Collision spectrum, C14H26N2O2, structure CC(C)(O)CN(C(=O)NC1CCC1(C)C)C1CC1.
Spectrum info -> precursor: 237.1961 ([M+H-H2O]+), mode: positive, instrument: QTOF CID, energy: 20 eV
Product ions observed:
# MODERATE [5-30%]
84.0817 [C5H10N+], 91.0564
# MAJOR [30-100%]
112.1128 [C7H14N+], 237.1968 [C14H25N2O+]
CCS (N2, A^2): 157.8
